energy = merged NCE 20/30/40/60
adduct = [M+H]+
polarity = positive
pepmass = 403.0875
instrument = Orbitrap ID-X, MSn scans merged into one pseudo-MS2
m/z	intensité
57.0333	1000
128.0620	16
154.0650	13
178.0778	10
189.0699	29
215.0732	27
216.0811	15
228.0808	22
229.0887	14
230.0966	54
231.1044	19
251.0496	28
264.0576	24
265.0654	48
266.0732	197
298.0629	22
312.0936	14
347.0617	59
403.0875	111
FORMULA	C20H19ClN2O3S
RDBE	12
GROUPS	ketone; sulfonamide; benzene ring; aryl chloride
SMILES	c1(-c2cc(C(=O)CC)c(C)n2-c2ccc(S(N)(=O)=O)cc2)ccc(Cl)cc1
